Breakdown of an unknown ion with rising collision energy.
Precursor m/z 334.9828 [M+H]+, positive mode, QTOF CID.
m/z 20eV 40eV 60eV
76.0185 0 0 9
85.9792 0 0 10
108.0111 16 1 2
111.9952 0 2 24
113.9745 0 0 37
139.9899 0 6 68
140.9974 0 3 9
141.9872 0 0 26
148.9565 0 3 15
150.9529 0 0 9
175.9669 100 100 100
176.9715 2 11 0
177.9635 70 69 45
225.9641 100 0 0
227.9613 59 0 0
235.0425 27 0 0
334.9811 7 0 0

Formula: C9H10Cl2F2N2O3S
Smiles: N(c1cc(Cl)c(OC(F)F)c(Cl)c1)S(=O)(=O)N(C)C
Name: {[3,5-dichloro-4-(difluoromethoxy)phenyl]sulfamoyl}dimethylamine
